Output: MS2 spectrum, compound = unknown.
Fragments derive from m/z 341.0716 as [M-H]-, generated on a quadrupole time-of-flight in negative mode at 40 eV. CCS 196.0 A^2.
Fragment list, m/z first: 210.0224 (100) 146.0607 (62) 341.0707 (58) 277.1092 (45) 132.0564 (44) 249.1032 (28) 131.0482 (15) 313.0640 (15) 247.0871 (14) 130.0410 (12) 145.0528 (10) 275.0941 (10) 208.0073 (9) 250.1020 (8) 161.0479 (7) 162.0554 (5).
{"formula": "C16H14N4O3S", "smiles": "O=C1CCc2cc(S(=O)(=O)Nc3ccc4cn[nH]c4c3)ccc2N1"}
